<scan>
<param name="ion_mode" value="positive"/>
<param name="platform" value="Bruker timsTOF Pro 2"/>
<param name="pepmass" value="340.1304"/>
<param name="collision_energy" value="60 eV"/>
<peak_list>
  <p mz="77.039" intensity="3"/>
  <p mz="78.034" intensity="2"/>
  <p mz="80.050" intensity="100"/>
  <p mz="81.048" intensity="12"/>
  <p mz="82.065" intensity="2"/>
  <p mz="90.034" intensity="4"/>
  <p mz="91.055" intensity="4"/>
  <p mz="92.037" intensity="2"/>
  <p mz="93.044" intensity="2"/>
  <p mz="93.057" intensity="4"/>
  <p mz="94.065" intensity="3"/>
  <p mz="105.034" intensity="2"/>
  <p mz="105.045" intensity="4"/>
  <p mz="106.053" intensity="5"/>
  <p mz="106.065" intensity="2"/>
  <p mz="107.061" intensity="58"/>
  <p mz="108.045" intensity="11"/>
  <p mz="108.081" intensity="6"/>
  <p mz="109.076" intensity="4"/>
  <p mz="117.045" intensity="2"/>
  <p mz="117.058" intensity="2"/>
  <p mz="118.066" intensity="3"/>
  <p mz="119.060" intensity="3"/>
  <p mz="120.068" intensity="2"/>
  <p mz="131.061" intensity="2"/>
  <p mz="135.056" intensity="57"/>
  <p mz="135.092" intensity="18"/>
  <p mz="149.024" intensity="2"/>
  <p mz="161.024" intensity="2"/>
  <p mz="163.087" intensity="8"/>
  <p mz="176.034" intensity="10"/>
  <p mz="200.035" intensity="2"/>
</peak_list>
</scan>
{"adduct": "[M+H]+", "candidate_formulas": "C16H22NO5P (-1.3 ppm), C18H17N3O4 (+3.6 ppm), C17H20F2NO2P (+9.3 ppm); 61 CHNOPSFCl formulas within 10 ppm", "formula": "C18H17N3O4", "smiles": "CCn1cc(C(=O)Nc2ccc3oc(C(=O)O)cc3c2)c(C2CC2)n1"}
